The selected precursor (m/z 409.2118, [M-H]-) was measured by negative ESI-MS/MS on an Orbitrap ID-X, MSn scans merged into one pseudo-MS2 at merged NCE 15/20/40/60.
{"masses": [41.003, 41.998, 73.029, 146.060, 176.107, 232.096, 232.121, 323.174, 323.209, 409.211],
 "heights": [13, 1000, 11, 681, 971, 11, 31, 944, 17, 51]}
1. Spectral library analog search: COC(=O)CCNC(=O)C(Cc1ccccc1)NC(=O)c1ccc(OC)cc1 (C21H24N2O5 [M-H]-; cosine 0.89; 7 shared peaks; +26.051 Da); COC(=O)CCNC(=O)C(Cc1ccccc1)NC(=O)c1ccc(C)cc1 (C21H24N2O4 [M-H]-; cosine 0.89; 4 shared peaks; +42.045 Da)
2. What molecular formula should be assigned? C24H30N2O4
3. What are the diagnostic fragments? 41.998 = cyanate
4. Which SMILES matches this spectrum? C(=O)(NC(Cc1ccccc1)C(=O)NCCC(=O)OC)c1ccc(C(C)(C)C)cc1
